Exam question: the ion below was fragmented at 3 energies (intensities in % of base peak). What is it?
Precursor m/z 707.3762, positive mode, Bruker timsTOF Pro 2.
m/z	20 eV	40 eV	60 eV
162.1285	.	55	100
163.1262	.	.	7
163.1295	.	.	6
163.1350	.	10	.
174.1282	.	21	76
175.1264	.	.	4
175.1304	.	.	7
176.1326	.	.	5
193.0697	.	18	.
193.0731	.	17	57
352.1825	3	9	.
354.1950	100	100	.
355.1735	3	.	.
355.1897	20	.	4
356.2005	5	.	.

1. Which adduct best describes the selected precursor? [2M+H]+
2. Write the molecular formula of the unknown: C19H23N5O2
3. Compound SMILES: Cn1c(=O)c2nc(CN3CCCc4ccccc4CC3)[nH]c2n(C)c1=O
4. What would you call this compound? 8-[(1,2,3,4,5,6-hexahydro-3-benzazocin-3-yl)methyl]-1,3-dimethyl-2,3,6,9-tetrahydro-1H-purine-2,6-dione
